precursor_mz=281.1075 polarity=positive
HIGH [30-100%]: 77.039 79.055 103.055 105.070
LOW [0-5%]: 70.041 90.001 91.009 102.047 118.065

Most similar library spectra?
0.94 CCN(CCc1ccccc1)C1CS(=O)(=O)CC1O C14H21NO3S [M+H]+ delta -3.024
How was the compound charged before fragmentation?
[M+H]+
So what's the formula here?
C12H16N4O2S
Peak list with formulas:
103.055 C8H7+; 79.055 C6H7+; 77.039 C6H5+
Candidate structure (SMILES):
CCc1ccccc1S(=O)(=O)NCCn1cnnc1
Instrument:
Bruker timsTOF Pro 2
Collision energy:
60 eV
CCS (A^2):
164.5
